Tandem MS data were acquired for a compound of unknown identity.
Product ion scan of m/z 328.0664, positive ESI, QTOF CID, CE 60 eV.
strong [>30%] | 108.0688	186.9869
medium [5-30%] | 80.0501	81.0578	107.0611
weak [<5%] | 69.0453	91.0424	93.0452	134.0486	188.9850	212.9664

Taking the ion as [M+H]+, the neutral mass is 328.0664 - 1.0073 = 327.0591 Da.
Elemental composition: C13H18BrN3O2, +2.7 ppm, RDBE 6.
Explaining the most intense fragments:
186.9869 C6H8BrN2+, loss of C7H11NO2
108.0688 C6H8N2+, loss of C7H11BrNO2
107.0611 C6H7N2+, loss of C7H12BrNO2
81.0578 C5H7N+, loss of C8H12BrN2O2
80.0501 C5H6N+, loss of C8H13BrN2O2
The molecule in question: 1-(3-bromo-2-methylpyridin-4-yl)-3-[1-(methoxymethyl)cyclobutyl]urea (C13H18BrN3O2), SMILES N(C(=O)Nc1ccnc(C)c1Br)C1(COC)CCC1.
